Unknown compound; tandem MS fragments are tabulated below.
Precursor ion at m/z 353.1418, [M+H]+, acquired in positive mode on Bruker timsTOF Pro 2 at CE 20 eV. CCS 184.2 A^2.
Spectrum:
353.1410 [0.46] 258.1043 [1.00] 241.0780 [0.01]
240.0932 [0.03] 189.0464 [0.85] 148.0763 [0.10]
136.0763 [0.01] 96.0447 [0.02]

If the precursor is [M+H]+, then M = 353.1418 - 1.0073 = 352.1345 Da.
Taking C19H17FN4O2 from the 80 candidates at 10 ppm (+2.8 ppm error, RDBE 13).
Assign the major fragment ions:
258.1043 C14H13FN3O+, loss of C5H5NO
189.0464 C10H6FN2O+, loss of C9H12N2O
Assign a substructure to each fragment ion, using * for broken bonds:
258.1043 *C1CCN(C(=O)c2ccn(-c3ccccc3F)n2)C1
189.0464 *C(=O)c1ccn(-c2ccccc2F)n1
Match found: C19H17FN4O2 / O=C(c1ccn(-c2ccccc2F)n1)N1CCC(Oc2ccccn2)C1
